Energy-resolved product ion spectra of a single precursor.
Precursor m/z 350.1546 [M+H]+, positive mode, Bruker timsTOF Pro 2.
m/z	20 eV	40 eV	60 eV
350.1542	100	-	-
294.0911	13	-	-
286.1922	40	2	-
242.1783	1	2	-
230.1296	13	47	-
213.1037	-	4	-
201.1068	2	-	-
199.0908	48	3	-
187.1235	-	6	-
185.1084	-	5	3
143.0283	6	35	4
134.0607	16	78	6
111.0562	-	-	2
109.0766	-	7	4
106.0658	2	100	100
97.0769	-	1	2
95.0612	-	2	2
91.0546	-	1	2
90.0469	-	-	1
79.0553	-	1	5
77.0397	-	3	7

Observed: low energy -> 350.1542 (C17H24N3O3S+) base peak; high energy -> 106.0658 (C7H8N+) base peak.
Q: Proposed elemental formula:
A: C17H23N3O3S
Q: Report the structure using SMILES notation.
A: c1(S(=O)(=O)Cc2ccc(C(N)=O)cc2)nc(C)c(C)n1CC(C)C
